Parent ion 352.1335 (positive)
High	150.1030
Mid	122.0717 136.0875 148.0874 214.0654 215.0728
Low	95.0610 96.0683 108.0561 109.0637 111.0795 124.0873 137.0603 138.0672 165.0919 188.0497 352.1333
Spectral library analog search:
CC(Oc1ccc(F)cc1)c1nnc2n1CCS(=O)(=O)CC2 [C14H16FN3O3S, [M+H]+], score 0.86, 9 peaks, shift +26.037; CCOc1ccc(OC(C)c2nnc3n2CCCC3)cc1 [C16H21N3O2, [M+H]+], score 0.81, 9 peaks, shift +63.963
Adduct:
[M+H]+
Candidate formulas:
C8H21Cl2F2N9 (-0.8 ppm), C16H18F5NO2 (+1.3 ppm), C16H21N3O4S (+2.7 ppm); 75 CHNOPSFCl formulas within 10 ppm
Formula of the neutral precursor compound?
C16H21N3O4S
Identify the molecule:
3-[1-(4-ethoxyphenoxy)ethyl]-5H,6H,8H,9H-7lambda6-[1,2,4]triazolo[4,3-d][1,4]thiazepine-7,7-dione
Deduced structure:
CCOc1ccc(OC(C)c2nnc3n2CCS(=O)(=O)CC3)cc1
Instrument:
Bruker timsTOF Pro 2
Which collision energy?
40 eV
CCS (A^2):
184.6
